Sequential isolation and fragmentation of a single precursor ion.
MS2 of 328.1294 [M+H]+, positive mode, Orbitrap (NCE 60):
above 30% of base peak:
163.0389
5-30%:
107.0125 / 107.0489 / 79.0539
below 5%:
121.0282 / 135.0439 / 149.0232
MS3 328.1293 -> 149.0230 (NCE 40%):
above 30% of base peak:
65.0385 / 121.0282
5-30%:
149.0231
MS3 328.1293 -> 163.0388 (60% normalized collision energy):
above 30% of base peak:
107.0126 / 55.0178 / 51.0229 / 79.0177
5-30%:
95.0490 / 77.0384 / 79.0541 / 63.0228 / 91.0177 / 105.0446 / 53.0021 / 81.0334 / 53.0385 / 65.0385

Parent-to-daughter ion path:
C17H18N3O4+ -(C9H13N3O)-> C8H5O3+
C17H18N3O4+ -(C8H11N3O)-> C9H7O3+
1. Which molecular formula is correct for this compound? C17H17N3O4
2. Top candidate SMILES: C1COc2cccc(C(=O)N3CCC(Oc4cnccn4)C3)c2O1
